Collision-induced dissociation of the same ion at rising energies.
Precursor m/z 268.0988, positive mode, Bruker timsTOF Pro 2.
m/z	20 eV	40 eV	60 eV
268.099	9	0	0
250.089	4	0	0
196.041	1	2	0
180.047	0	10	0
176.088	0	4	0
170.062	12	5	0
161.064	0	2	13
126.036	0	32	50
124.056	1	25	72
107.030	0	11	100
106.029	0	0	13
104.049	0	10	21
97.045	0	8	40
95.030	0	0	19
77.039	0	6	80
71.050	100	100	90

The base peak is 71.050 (C4H7O+) when the collision energy is low and 107.030 (C7H4F+) when it is high.
Adduct	[M+H]+
Fragments	180.047 C9H7FNO2+, 170.062 C8H9FNO2+, 161.064 C10H8FN+, 124.056 C7H7FN+, 107.030 C7H4F+, 104.049 C7H6N+, 97.045 C6H6F+, 95.030 C6H4F+
Formula	C13H14FNO4
Smiles	O=C(O)Cc1ccc(NC(=O)C2CCCO2)cc1F
